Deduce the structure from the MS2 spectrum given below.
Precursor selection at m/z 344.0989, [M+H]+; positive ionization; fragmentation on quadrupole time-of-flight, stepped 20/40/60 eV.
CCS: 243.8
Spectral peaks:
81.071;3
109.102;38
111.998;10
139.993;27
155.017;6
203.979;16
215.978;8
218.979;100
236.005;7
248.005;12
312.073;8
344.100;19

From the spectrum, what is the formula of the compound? C15H21NO4S2. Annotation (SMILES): COC(=O)c1scc(C)c1S(=O)(=O)NCCC1=CCCCC1.
